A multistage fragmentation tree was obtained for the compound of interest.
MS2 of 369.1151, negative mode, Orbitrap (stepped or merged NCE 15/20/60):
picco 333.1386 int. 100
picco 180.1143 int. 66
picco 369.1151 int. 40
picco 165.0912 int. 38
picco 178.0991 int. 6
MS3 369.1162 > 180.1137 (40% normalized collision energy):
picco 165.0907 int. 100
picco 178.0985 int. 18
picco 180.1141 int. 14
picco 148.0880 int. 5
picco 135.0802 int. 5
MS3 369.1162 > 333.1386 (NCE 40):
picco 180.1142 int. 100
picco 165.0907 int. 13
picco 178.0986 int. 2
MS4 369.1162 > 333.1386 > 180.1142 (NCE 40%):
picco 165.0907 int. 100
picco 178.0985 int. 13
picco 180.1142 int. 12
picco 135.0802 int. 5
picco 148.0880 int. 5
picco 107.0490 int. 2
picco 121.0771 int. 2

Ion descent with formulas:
C16H22ClN4O2S- -(C7H8ClNOS)-> C9H14N3O-
C16H22ClN4O2S- -(ClH)-> C16H21N4O2S- -(C7H7NOS)-> C9H14N3O-
Which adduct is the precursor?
[M+Cl]-
Which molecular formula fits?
C16H22N4O2S
Which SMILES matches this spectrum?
Cn1nc(C2CCCOC2)cc1NC(=O)NC(C)c1cccs1
